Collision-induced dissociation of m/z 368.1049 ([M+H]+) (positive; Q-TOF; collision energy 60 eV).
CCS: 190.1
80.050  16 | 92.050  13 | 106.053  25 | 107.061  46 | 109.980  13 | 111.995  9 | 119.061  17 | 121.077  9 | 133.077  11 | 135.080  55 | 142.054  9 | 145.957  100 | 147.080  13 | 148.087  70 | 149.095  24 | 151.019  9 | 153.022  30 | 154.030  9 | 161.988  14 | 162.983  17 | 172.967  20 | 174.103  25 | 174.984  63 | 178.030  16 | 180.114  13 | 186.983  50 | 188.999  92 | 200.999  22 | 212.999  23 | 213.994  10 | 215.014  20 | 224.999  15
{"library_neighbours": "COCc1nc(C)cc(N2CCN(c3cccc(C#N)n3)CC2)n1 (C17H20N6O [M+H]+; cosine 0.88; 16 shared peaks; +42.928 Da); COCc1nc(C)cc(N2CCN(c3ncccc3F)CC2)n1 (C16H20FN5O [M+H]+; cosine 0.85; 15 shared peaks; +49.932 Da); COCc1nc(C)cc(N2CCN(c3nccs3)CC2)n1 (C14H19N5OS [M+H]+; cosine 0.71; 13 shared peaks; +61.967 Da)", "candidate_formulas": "C16H19Cl2N5O (+2.6 ppm), C11H13N9O6 (-3.4 ppm), C13H23Cl2N5OS (-6.6 ppm); 120 CHNOPSFCl formulas within 10 ppm", "formula": "C16H19Cl2N5O", "precursor_ion": "C16H20Cl2N5O+", "smiles": "COCc1nc(C)cc(N2CCN(c3ncc(Cl)cc3Cl)CC2)n1"}
